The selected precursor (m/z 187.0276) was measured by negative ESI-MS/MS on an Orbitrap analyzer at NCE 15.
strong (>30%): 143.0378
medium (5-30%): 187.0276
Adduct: [M-H]-
Candidate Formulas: C6H9N2O3P (-1.1 ppm), C5H5FN4O3 (+1.6 ppm), C7H9ClN2O2 (-2.0 ppm)
Formula: C7H9ClN2O2
Fragments: 143.0378 C6H8ClN2-
Neutral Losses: CO2 (carbon dioxide) to 143.0378
Groups: carboxylic acid; pyrazole; aryl chloride
Smiles: Cc1nn(CC(=O)O)c(C)c1Cl
